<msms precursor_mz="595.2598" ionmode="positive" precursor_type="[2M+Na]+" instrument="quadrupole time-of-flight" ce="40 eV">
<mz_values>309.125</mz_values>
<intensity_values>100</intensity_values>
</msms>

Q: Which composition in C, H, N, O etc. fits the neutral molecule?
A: C13H22N2O3S
